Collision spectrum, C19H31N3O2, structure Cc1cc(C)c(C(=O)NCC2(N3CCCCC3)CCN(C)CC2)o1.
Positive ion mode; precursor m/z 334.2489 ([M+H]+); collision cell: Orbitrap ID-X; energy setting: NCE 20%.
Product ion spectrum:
LARGE [> 30 %]:
249.1598 [C14H21N2O2+]
MEDIUM [5–30 %]:
110.0963 [C7H12N+],206.1177 [C12H16NO2+],334.2490 [C19H32N3O2+]
